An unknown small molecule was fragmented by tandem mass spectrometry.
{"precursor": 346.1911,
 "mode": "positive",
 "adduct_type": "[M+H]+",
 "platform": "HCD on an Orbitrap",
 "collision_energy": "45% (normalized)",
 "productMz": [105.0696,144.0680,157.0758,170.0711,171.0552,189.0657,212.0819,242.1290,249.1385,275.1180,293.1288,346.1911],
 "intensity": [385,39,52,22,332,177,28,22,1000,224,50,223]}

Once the [M+H]+ adduct is accounted for, M = 346.1911 - 1.0073 = 345.1838 Da.
Accurate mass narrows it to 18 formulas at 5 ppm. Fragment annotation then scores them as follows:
C12H21F2N9O +0.3 ppm, 72%
C22H23N3O -0.8 ppm, 90%
C14H27N5O3S +1.1 ppm, 69%
C15H20FN9 +3.6 ppm, 64%
Fragment-based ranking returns C22H23N3O; error = -0.8 ppm, RDBE = 13.
Fragment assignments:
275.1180 C18H15N2O+, loss of C4H9N
249.1385 C17H17N2+, loss of C5H7NO
171.0552 C10H7N2O+, loss of C12H17N
157.0758 C10H9N2+, loss of C12H15NO
105.0696 C8H9+, loss of C14H15N3O
Annotation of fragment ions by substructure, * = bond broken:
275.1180 *C(=O)c1cc(-c2ccncc2)cn1Cc1ccccc1C
249.1385 *c1cc(-c2ccncc2)cn1Cc1ccccc1C
171.0552 *C(=O)c1cc(-c2ccncc2)cn1*
157.0758 *Cn1cc(-c2ccncc2)cc1*
The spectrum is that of N-(CYCLOPROPYLMETHYL)-1-[(2-METHYLPHENYL)METHYL]-4-(PYRIDIN-4-YL)-1H-PYRROLE-2-CARBOXAMIDE, C22H23N3O, SMILES Cc1ccccc1Cn1cc(-c2ccncc2)cc1C(=O)NCC1CC1.
